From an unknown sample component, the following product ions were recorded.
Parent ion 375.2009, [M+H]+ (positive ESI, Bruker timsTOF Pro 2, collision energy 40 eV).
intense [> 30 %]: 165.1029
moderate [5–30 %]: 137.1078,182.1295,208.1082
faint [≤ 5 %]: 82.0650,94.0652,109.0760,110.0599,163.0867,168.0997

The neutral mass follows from [M+H]+ as 375.2009 - 1.0073 = 374.1936 Da.
There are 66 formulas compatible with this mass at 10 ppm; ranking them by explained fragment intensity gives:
C10H25F3N10S -0.1 ppm, 100%
C17H25F3N4O2 +1.8 ppm, 100%
C15H22N10O2 +2.4 ppm, 100%
C19H26N4O4 -4.8 ppm, 100%
C14H26N6O6 +6.0 ppm, 100%
Tied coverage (C17H25F3N4O2 / C15H22N10O2). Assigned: C17H25F3N4O2 | +1.8 ppm | RDBE 6
Fragment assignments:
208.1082 C10H14N3O2+, loss of C7H12F3N
137.1078 C8H13N2+, loss of C9H13F3N2O2
The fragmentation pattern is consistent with FC(F)(F)C1CCC(NC(=O)NCc2c(CC)c(CC)n[nH]c2=O)CC1, formula C17H25F3N4O2.
Stereo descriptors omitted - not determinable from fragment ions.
